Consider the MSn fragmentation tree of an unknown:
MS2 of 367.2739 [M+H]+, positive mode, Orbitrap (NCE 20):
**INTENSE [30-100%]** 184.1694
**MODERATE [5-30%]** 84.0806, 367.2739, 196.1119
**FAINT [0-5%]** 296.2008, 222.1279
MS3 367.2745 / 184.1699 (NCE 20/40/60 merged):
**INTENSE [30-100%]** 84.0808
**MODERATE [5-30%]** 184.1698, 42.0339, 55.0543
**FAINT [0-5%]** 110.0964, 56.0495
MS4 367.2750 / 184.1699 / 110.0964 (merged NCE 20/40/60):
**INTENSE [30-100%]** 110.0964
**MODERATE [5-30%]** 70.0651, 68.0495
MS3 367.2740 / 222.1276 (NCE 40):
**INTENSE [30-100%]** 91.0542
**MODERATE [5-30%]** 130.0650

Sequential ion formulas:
C24H35N2O+, minus C13H13N gives C11H22NO+, minus C4H10O gives C7H12N+
C24H35N2O+, minus C8H19NO gives C16H16N+
{"formula": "C24H34N2O", "smiles": "CC(C)COCC(CN(Cc1ccccc1)c1ccccc1)N1CCCC1", "name": "bepridil"}
